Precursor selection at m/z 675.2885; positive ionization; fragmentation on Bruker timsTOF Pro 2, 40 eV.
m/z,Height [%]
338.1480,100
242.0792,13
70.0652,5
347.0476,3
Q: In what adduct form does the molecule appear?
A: [2M+H]+
Q: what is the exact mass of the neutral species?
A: 337.1402
Q: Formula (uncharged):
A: C17H18F3N3O
Q: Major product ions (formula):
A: 338.1480 C17H19F3N3O+; 242.0792 C12H11F3NO+; 70.0652 C4H8N+
Q: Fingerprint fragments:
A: 70.0652 = pyrrolinium (proline/pyrrolidine immonium)
Q: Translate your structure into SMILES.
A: Cc1n[nH]c(C)c1C1CCCN1C(=O)Cc1cc(F)c(F)cc1F
